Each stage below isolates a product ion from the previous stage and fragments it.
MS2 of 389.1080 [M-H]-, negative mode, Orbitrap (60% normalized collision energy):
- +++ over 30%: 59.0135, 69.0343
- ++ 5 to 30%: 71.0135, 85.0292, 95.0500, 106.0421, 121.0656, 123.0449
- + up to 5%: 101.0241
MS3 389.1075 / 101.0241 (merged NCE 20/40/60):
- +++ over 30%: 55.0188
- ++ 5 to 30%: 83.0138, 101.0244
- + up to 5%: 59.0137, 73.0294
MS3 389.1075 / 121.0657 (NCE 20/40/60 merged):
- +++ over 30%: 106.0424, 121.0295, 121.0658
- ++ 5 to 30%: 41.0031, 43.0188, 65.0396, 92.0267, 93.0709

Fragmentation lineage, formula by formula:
C16H21O11-, minus C12H16O8 gives C4H5O3-
C16H21O11-, minus C8H12O10 gives C8H9O-
1. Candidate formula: C16H22O11
2. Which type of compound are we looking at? Terpene glycosides
3. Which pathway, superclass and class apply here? Terpenoids; Monoterpenoids; Secoiridoid monoterpenoids
4. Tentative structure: C=CC1C(OC2OC(CO)C(O)C(O)C2O)OC=C(C(=O)O)C1CC(=O)O
5. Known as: Secologanoside
